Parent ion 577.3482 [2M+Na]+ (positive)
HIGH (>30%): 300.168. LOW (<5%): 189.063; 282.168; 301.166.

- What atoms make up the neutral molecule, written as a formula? C15H23N3O2
- Main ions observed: 300.168 C15H23N3NaO2+
- What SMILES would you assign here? CN(C)c1ccnc(C(=O)NCC2CCCCC2O)c1
- Instrument: Bruker timsTOF Pro 2
- Energy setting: 60 eV
- CCS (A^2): 241.1
